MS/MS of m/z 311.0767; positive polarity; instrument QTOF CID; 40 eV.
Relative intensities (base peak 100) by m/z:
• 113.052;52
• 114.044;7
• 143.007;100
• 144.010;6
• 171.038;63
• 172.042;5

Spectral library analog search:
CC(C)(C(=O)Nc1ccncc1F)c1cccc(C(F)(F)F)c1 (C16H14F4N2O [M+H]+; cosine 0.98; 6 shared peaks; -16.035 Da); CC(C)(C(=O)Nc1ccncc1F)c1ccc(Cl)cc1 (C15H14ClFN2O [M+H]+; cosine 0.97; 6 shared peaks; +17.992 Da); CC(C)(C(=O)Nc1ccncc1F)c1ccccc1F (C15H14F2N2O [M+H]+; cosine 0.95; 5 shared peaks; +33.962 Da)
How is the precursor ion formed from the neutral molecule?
[M+H]+
Formula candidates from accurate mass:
C12H14ClF3N2O2 (-0.5 ppm), C15H13ClF2N2O (+3.1 ppm), C18H9F3N2 (-7.6 ppm); 66 CHNOPSFCl formulas within 10 ppm
From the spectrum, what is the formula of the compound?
C15H13ClF2N2O
Present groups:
amide; benzene ring; pyridine; aryl fluoride; aryl chloride
Top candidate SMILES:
CC(C)(C(=O)Nc1ccncc1F)c1ccc(Cl)cc1F
